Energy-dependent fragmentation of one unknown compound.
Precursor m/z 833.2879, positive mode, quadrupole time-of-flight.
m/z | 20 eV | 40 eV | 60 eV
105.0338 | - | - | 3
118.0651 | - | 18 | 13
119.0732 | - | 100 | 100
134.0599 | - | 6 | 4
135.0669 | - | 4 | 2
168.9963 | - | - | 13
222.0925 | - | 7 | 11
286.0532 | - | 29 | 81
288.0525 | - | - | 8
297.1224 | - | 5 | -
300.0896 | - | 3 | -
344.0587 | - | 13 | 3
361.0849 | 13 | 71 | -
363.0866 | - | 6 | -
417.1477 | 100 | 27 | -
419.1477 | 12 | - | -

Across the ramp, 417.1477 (C21H25N2O5S+) is the base peak at the low end and 119.0732 (C8H9N+) at the high end.
Ionization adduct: [2M+H]+
Assign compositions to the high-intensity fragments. 417.1477 C21H25N2O5S+; 344.0587 C17H14NO5S+; 286.0532 C15H12NO3S+; 168.9963 C7H5O3S+; 119.0732 C8H9N+; 118.0651 C8H8N+
State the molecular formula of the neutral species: C21H24N2O5S
Canonical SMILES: CC(C)(C)NC(=O)COC(=O)c1cccc(S(=O)(=O)N2CCc3ccccc32)c1
